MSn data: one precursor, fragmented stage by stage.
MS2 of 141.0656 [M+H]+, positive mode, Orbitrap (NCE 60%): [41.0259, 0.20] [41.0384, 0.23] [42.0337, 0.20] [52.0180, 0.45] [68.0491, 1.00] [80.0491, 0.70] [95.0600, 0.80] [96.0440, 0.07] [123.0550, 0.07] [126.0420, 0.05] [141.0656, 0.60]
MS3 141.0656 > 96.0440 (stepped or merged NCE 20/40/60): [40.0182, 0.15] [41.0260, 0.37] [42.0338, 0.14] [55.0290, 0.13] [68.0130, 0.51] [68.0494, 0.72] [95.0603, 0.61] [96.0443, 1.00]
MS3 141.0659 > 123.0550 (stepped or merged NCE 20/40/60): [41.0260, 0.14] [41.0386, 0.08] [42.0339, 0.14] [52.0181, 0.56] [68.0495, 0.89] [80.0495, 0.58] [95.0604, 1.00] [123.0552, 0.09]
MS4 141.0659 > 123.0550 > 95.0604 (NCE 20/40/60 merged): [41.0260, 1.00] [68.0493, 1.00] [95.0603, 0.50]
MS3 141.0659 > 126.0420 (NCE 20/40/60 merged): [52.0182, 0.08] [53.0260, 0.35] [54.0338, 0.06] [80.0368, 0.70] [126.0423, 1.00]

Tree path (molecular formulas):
C6H9N2O2+ -(CH3NO)-> C5H6NO+
C6H9N2O2+ -(H2O)-> C6H7N2O+ -(CO)-> C5H7N2+
C6H9N2O2+ -(CH3)-> C5H6N2O2+
FORMULA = C6H8N2O2
SMILES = CCc1ncc(C(=O)O)[nH]1
